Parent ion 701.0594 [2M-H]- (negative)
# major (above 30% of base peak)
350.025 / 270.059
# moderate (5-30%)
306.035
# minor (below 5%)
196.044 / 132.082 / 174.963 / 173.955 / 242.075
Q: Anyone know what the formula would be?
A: C16H14ClNO4S
Q: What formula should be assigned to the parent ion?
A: C32H27Cl2N2O8S2-
Q: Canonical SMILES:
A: O=C(O)c1ccc(Cl)c(S(=O)(=O)Nc2ccc3c(c2)CCC3)c1
Q: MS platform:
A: Bruker timsTOF Pro 2
Q: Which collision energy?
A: 40 eV
Q: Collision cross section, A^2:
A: 245.8
